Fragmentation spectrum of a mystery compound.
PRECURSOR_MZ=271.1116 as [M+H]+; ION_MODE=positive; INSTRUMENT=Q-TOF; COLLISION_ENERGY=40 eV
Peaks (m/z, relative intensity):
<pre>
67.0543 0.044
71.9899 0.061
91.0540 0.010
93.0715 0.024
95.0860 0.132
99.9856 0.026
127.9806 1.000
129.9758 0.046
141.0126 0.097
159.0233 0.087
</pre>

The [M+H]+ assignment implies a neutral mass of 271.1116 - 1.0073 = 270.1043 Da.
My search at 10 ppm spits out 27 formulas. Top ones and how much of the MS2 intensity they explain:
C12H18N2O3S +1.9 ppm, 97%
C7H19ClN6OS +5.1 ppm, 93%
C9H17ClF2N4O -5.8 ppm, 87%
The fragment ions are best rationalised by C12H18N2O3S (delta +1.9 ppm, RDBE 5).
The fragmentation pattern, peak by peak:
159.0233 C5H7N2O2S+, loss of C7H12O
141.0126 C5H5N2OS+, loss of C7H14O2
127.9806 C4H2NO2S+, loss of C8H17NO
95.0860 C7H11+, loss of C5H8N2O3S
71.9899 C2H2NS+, loss of C10H17NO3
Fragmentation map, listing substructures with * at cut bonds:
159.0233 *N(C)C(=O)c1csc(=O)[nH]1
127.9806 *C(=O)c1csc(=O)[nH]1
95.0860 *CC1CCC(*)CC1
Pretty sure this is CN(C(=O)c1csc(=O)[nH]1)C1CCC(CO)CC1 - formula checks out as C12H18N2O3S.
